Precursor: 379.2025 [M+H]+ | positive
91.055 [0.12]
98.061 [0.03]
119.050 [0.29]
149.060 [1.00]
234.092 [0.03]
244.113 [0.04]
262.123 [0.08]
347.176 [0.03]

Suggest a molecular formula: C23H26N2O3
Fragment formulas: 262.123 C18H16NO+; 244.113 C18H14N+; 149.060 C9H9O2+; 119.050 C8H7O+; 91.055 C7H7+
Neutral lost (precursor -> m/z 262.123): C5H11NO2
Functional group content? amide, lactam, methoxy, benzene ring
SMILES: COCc1ccccc1C(=O)N1CC(CCN2CCCC2=O)c2ccccc21
Any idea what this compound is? 1-(2-{1-[2-(methoxymethyl)benzoyl]-2,3-dihydro-1H-indol-3-yl}ethyl)pyrrolidin-2-one
Which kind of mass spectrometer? Bruker timsTOF Pro 2
Collision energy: 40 eV
CCS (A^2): 182.8
